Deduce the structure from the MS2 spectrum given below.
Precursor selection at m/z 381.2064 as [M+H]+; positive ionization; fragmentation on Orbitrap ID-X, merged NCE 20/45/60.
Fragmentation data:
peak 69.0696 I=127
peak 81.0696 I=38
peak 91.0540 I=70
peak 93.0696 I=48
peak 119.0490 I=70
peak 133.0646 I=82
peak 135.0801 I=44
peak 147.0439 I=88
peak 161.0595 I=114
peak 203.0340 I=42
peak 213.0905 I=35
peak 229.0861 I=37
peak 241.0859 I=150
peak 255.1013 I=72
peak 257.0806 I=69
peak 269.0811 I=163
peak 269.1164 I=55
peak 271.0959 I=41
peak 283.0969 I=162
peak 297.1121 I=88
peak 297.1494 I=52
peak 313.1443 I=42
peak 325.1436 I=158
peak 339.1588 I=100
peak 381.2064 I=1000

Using [M+H]+, the arithmetic 381.2064 - 1.0073 gives 380.1991 Da for M.
A 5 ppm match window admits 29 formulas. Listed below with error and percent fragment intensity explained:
C17H28N6O2S -0.8 ppm, 97%
C24H28O4 +1.0 ppm, 100%
C22H30F2OS +1.5 ppm, 88%
C19H29ClN4O2 +3.2 ppm, 79%
Candidate C24H28O4 preferred (+1.0 ppm, RDBE 11); candidates such as C17H28N6O2S achieve the same coverage only with more heteroatom kinds.
Fragment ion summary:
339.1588 C21H23O4+, loss of C3H6
325.1436 C20H21O4+, loss of C4H8
297.1121 C18H17O4+, loss of C6H12
283.0969 C17H15O4+, loss of C7H14
269.0811 C16H13O4+, loss of C8H16
255.1013 C16H15O3+, loss of C8H14O
241.0859 C15H13O3+, loss of C9H16O
91.0540 C7H7+, loss of C17H22O4; benzyl/tropylium
69.0696 C5H9+, loss of C19H20O4
Matched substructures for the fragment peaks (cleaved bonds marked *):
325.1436 *C(C)(C)c1cc2c(O)c3c(c(C(*)(C)C)c2oc1=O)OC(C)(C)C=C3
Class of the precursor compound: Pyranocoumarins
Our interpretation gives Clausarin (C24H28O4): C=CC(C)(C)c1cc2c(O)c3c(c(C(C)(C)C=C)c2oc1=O)OC(C)(C)C=C3
